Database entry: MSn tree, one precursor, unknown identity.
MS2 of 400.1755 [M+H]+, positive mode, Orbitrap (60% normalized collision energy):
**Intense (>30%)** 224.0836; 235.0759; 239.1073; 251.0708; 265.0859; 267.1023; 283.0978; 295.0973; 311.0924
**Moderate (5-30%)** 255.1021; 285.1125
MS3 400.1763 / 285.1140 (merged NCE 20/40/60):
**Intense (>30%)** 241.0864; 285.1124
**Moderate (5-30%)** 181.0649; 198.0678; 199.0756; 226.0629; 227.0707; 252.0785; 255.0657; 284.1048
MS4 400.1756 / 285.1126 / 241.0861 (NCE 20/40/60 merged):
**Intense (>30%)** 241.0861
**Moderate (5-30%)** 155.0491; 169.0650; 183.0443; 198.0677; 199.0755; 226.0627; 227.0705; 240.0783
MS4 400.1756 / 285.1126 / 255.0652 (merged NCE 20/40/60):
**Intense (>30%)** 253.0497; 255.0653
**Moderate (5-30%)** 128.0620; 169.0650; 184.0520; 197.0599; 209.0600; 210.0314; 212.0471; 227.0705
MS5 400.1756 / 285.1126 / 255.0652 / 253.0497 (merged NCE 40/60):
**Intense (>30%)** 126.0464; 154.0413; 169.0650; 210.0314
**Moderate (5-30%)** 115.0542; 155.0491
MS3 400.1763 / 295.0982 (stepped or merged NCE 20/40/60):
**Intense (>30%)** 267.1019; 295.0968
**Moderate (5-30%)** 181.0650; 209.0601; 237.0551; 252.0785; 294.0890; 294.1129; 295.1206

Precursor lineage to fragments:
C22H26NO6+, minus C5H9NO2 gives C17H17O4+, minus C2H4O gives C15H13O3+
C22H26NO6+, minus C5H9NO2 gives C17H17O4+, minus C2H6 gives C15H11O4+, minus H2 gives C15H9O4+
C22H26NO6+, minus C4H11NO2 gives C18H15O4+
Elemental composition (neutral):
C22H25NO6
Class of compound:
Tropones
Natural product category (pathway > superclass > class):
Alkaloids > Tyrosine alkaloids > Phenethylisoquinoline alkaloids
Can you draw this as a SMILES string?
COc1cc2c(c(OC)c1OC)-c1ccc(OC)c(=O)cc1C(NC(C)=O)CC2
Putative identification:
colchicine
Most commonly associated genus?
Colchicum
